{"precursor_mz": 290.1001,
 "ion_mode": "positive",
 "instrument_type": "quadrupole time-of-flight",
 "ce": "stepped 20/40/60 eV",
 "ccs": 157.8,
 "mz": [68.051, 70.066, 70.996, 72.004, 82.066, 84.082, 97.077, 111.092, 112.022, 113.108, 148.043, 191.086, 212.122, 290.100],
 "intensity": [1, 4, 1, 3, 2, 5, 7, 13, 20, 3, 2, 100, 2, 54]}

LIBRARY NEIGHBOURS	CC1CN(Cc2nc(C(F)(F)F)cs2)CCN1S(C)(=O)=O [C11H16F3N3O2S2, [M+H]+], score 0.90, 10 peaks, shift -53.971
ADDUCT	[M+H]+
CANDIDATE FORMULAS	C8H20FN3O3S2 (-0.7 ppm), C11H19N3O2S2 (+3.3 ppm), C10H16ClN5O3 (-4.6 ppm), C8H17F2N3O4S (+7.1 ppm), C11H14ClF2N5 (+7.8 ppm); 37 CHNOPSFCl formulas within 10 ppm
FORMULA	C11H19N3O2S2
FRAGMENTS	191.086 C7H15N2O2S+; 112.022 C5H6NS+; 111.092 C6H11N2+; 97.077 C5H9N2+; 84.082 C5H10N+
NAME	(2S)-1-methanesulfonyl-2-methyl-4-[(4-methyl-1,3-thiazol-2-yl)methyl]piperazine
SMILES	Cc1csc(CN2CCN(S(C)(=O)=O)C(C)C2)n1
